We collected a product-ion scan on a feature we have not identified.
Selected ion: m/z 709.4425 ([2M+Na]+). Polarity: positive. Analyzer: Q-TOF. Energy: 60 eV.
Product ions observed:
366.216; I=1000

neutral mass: 343.2260
formula: C20H29N3O2
groups: amide, urea, benzene ring, piperidine
smiles: CC1(CNC(=O)NC2CCN(C(=O)c3ccccc3)CC2)CCCC1
name: 1-(1-benzoylpiperidin-4-yl)-3-[(1-methylcyclopentyl)methyl]urea
